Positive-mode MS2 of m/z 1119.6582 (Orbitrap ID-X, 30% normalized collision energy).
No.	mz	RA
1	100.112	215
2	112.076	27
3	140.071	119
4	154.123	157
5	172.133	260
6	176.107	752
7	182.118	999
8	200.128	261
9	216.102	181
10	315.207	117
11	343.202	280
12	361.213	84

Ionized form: [M+H]+. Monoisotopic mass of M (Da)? 1118.6515. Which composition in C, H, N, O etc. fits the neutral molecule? C60H90N6O14. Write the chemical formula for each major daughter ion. 176.107 C11H14NO+. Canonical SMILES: CC(C)CC1C(=O)OC(Cc2ccc(N3CCOCC3)cc2)C(=O)N(C)C(CC(C)C)C(=O)OC(C)C(=O)N(C)C(CC(C)C)C(=O)OC(Cc2ccc(N3CCOCC3)cc2)C(=O)N(C)C(CC(C)C)C(=O)OC(C)C(=O)N1C. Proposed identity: Emodepside.
